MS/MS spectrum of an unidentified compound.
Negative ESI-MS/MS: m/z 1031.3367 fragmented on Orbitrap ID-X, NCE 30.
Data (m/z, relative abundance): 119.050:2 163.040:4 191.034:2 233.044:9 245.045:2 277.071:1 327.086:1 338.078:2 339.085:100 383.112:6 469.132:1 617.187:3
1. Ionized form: [M-H]-
2. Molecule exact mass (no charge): 1032.3475
3. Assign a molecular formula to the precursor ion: C49H59O24-
4. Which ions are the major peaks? 617.187 C30H33O14-; 383.112 C21H19O7-; 163.040 C9H7O3-
5. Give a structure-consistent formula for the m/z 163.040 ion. C9H7O3-
6. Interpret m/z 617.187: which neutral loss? C19H26O10
7. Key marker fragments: 163.040 = coumarate
8. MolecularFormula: C49H60O24
9. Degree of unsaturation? 20
10. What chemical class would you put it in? Organooxygen compounds / Carbohydrates and carbohydrate conjugates
11. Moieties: ester, ketone, phenol, alcohol, benzene ring
12. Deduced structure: CC(=O)OC1C(C)OC(OC2C(C)OC(OC3C(C)OC(c4c(O)cc(OC5OC(CO)C(O)C5O)c(C(=O)CCc5ccc(O)cc5)c4O)C(O)C3O)C(O)C2OC(=O)C=Cc2ccc(O)cc2)C(O)C1O
